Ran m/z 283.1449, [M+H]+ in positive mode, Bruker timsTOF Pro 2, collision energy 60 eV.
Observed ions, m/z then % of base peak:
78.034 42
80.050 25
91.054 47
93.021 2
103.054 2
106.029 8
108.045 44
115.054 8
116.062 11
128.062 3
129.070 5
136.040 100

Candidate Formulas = C10H18N8S (+0.4 ppm), C17H18N2O2 (+2.8 ppm), C7H16F2N8O2 (+4.2 ppm), C9H23ClN6S (-6.1 ppm); 22 CHNOPSFCl formulas within 10 ppm
Formula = C17H18N2O2
Fragments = 136.040 C7H6NO2+; 108.045 C6H6NO+; 91.054 C7H7+
Diagnostic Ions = 91.054 = benzyl/tropylium
Smiles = Cn1cccc(C(=O)NCC2CC2c2ccccc2)c1=O
